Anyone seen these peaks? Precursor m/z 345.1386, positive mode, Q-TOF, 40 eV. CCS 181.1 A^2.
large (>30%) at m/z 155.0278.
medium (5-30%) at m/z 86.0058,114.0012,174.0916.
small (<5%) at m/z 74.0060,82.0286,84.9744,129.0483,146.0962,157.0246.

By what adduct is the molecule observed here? [M+H]+. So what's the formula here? C17H20N4O2S. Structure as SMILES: c1(N2CCCC2=O)cccc(CNC(=O)c2c(C)nsc2NC)c1.
